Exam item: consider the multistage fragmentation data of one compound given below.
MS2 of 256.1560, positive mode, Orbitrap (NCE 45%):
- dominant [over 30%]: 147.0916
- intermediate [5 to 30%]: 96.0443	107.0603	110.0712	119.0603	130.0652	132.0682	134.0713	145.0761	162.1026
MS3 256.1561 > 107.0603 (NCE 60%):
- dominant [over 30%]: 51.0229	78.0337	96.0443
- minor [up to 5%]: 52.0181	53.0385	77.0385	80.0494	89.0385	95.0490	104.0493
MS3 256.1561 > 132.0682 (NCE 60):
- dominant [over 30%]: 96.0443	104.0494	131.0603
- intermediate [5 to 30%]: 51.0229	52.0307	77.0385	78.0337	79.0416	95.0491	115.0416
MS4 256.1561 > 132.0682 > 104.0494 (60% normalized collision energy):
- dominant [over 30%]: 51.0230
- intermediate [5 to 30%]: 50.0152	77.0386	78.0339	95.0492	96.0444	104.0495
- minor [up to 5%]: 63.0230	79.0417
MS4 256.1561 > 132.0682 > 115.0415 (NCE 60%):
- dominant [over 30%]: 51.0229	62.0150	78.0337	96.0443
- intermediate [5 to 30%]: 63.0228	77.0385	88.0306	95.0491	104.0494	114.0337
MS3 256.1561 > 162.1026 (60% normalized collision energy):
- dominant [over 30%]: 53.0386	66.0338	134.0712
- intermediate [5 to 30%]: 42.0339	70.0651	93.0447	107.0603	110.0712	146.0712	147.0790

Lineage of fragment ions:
C14H18N5+ -(C8H11N3)-> C6H7N2+
C14H18N5+ -(C6H10N3)-> C8H8N2+ -(CH2N)-> C7H6N+
C14H18N5+ -(C6H10N3)-> C8H8N2+ -(H3N)-> C8H5N+
C14H18N5+ -(C5H6N2)-> C9H12N3+
{"adduct": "[M+H]+", "formula": "C14H17N5", "name": "6-methyl-N-[1-(pyridin-2-yl)pyrrolidin-3-yl]pyrimidin-4-amine", "smiles": "C1CN(c2ccccn2)CC1Nc1cc(C)ncn1"}
